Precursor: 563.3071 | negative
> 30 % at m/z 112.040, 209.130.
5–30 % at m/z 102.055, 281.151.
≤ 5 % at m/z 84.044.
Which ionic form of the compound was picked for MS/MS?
[2M-H]-
MolecularFormula:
C14H22N2O4
What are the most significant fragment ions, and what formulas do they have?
209.130 C11H17N2O2-, 112.040 C5H6NO2-, 102.055 C4H8NO2-
Predicted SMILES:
CN(CCC(=O)O)C(=O)C1CC(=O)N(C2CCCC2)C1
Which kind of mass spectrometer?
Bruker timsTOF Pro 2
Energy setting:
60 eV
CCS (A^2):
234.1
